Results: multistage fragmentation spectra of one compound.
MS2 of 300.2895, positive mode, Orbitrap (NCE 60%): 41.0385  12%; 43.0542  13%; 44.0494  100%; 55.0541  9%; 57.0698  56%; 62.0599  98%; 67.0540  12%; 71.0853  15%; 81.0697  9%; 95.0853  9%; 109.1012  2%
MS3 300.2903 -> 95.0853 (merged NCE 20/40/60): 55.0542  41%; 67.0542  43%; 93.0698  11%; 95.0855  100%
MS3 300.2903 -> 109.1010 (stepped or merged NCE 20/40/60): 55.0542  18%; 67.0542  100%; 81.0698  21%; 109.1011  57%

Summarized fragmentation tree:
C18H38NO2+ -(C11H27NO2)-> C7H11+
C18H38NO2+ -(C10H25NO2)-> C8H13+
adduct: [M+H]+
formula: C18H37NO2
class: Organic acids and derivatives > Carboximidic acids and derivatives > Carboximidic acids
np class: Fatty acids > Fatty amides
name: Palmitoylethanolamide
smiles: CCCCCCCCCCCCCCCC(=O)NCCO
